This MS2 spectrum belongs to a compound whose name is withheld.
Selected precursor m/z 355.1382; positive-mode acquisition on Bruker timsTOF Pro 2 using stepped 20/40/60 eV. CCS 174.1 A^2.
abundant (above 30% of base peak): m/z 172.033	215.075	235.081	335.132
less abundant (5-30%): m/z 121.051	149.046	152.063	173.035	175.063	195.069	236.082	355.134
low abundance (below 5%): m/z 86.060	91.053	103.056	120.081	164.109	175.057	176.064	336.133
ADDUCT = [M+H]+
NEUTRAL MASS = 354.1304
PRECURSOR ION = C16H18F3N4O2+
FRAGMENTS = 335.132 C16H17F2N4O2+; 235.081 C8H10F3N4O+; 149.046 C6H5N4O+; 121.051 C5H5N4+
NEUTRAL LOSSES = FH (hydrogen fluoride) to 335.132
DIAGNOSTIC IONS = 91.053 = benzyl/tropylium
FORMULA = C16H17F3N4O2
RDBE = 9
GROUPS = urea, benzene ring, morpholine, pyrazole, trifluoromethyl
NAME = N-[1-methyl-3-(trifluoromethyl)-1H-pyrazol-4-yl]-3-phenylmorpholine-4-carboxamide
SMILES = Cn1cc(NC(=O)N2CCOCC2c2ccccc2)c(C(F)(F)F)n1
